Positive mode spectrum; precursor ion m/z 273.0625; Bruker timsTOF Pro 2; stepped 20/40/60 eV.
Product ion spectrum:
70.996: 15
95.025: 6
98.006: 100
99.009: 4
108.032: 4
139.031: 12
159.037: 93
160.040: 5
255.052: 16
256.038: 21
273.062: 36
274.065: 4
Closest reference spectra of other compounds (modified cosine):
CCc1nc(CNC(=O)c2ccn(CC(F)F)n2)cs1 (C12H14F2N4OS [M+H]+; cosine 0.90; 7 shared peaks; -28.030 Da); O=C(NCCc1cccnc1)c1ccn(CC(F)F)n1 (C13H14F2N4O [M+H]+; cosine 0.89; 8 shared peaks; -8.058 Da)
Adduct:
[M+H]+
Write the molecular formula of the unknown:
C10H10F2N4OS
Precursor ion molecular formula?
C10H11F2N4OS+
SMILES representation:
O=C(NCc1cscn1)c1ccn(CC(F)F)n1
